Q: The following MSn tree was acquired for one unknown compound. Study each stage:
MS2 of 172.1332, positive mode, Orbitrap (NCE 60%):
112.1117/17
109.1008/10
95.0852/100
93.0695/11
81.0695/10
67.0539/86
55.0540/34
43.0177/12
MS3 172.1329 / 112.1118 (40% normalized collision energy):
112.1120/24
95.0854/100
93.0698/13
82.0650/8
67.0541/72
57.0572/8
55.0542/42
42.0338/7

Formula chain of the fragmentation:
C9H18NO2+, minus C2H4O2 gives C7H14N+
In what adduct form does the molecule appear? [M+H]+
Identify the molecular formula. C9H17NO2
Give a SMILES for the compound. CC1(C)CCC(C)(CC(=O)O)N1
